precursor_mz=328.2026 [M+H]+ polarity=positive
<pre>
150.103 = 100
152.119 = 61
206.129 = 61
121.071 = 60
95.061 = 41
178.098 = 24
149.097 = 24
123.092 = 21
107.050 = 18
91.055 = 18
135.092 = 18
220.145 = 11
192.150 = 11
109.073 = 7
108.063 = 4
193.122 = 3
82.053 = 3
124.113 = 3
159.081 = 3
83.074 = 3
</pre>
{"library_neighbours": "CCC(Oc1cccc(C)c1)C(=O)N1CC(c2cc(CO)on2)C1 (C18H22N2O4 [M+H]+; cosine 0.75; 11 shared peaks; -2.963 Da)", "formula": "C19H25N3O2", "precursor_ion": "C19H26N3O2+", "smiles": "CCC(Oc1ccccc1C)C(=O)N1CCCC(c2ncc[nH]2)C1", "instrument": "Bruker timsTOF Pro 2", "collision_energy": "40 eV", "ccs": "176.8"}
